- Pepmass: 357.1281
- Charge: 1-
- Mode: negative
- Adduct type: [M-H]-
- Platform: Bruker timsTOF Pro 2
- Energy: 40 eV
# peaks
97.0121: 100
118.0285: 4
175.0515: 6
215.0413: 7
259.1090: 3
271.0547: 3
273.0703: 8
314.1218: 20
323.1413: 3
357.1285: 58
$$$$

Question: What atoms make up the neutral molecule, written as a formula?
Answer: C19H22N2O3S
Question: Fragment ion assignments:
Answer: 314.1218 C18H20NO2S-, 273.0703 C14H13N2O2S-, 215.0413 C12H9NOS-, 175.0515 C9H7N2O2-, 118.0285 C7H4NO-, 97.0121 C5H5S-
Question: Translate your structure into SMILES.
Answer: N(C(=O)c1csc(C)c1)c1ccc(C(=O)N(C)C2CCOCC2)cc1
